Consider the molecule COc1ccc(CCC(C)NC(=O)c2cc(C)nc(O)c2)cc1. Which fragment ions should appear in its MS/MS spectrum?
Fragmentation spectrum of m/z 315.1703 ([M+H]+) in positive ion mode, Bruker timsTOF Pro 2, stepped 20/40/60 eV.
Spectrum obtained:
strong (>30%): 121.0655 315.1712
medium (5-30%): 91.0549 108.0450 125.0719 135.0560 136.0400 153.0665
Collision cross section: 170.9
